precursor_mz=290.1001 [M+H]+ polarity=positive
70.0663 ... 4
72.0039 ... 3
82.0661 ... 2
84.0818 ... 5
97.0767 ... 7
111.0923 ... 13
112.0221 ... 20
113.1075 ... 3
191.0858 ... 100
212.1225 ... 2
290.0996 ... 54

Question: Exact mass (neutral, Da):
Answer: 289.0919
Question: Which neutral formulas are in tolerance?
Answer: C6H14F3N7OS (-1.5 ppm), C11H19N3O2S2 (+3.3 ppm), C9H21FNO4PS (+5.3 ppm), C6H11F4N7O2 (+6.2 ppm); 37 CHNOPSFCl formulas within 10 ppm
Question: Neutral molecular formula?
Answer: C11H19N3O2S2
Question: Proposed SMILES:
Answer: c1(C)csc(CN2CCN(S(C)(=O)=O)C(C)C2)n1
Question: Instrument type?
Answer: Bruker timsTOF Pro 2
Question: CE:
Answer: stepped 20/40/60 eV
Question: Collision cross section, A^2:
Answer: 157.8
